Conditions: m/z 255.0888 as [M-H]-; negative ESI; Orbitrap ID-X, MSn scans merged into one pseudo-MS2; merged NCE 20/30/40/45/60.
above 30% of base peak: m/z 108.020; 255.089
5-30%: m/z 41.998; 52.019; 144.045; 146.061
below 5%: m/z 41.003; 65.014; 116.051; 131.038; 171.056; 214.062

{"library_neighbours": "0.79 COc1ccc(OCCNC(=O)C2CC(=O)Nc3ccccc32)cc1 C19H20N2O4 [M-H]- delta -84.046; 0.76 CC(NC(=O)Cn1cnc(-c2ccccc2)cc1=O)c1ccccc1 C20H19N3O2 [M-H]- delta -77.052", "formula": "C13H12N4O2", "fragments": "146.061 C9H8NO-, 144.045 C9H6NO-, 108.020 C4H2N3O-, 52.019 C3H2N-, 41.998 CNO-", "groups": "amide; lactam; benzene ring; pyrazole", "smiles": "O=C1CCc2cc(C(=O)Nc3ccn[nH]3)ccc2N1"}
